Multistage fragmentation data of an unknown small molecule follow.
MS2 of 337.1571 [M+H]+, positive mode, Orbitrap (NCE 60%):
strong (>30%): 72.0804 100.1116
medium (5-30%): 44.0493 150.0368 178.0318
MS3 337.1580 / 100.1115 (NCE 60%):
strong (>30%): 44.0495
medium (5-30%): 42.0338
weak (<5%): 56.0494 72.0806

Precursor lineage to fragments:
C17H25N2O3S+, minus C11H11NO3S gives C6H14N+
Question: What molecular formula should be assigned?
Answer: C17H24N2O3S
Question: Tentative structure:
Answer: CCN(CC)CCOC(=O)CC1(C)Sc2ccccc2NC1=O
